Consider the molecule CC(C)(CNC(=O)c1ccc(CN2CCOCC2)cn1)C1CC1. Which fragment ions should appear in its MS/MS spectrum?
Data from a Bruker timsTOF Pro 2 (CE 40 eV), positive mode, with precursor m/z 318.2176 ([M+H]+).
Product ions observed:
STRONG (30-100%)	120.0448 [C7H6NO+] / 149.0713 [C8H9N2O+] / 92.0499 [C6H6N+]
MEDIUM (5-30%)	131.0607 [C8H7N2+] / 83.0861 [C6H11+]
WEAK (0-5%)	106.0654 [C7H8N+] / 104.0502 [C7H6N+] / 86.0607 [C4H8NO+] / 100.0763 [C5H10NO+] / 174.1280 / 119.0369 [C7H5NO+]
Ion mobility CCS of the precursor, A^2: 194.2
